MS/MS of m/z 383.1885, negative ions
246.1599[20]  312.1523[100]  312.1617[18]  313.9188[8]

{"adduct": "[M-H]-", "candidate_formulas": "C21H25FN4O2 (-1.0 ppm), C23H29ClN2O (-2.8 ppm), C16H34ClN2O4P (+3.4 ppm), C18H26F2N4O3 (-4.0 ppm); 66 CHNOPSFCl formulas within 10 ppm", "formula": "C21H25FN4O2", "groups": "amide; tertiary amine; urea; benzene ring; piperazine; aryl fluoride", "smiles": "CCNC(=O)N1CCN(C(C(=O)Nc2ccc(F)cc2)c2ccccc2)CC1", "instrument": "Bruker timsTOF Pro 2", "collision_energy": "stepped 20/40/60 eV", "ccs": "206.6"}
